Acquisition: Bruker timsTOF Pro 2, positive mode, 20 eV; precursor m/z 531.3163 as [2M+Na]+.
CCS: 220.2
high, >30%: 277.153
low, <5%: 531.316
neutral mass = 254.1630
formula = C13H22N2O3
